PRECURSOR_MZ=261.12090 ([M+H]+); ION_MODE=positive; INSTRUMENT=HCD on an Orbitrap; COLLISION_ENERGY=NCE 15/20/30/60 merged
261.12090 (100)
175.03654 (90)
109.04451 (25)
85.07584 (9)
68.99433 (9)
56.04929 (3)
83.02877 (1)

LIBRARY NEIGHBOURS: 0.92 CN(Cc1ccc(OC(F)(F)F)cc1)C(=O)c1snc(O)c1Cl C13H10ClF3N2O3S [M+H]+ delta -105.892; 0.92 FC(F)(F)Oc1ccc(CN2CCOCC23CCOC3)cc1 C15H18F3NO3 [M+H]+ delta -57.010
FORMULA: C12H15F3N2O
SMILES: C1CN(Cc2ccc(OC(F)(F)F)cc2)CCN1
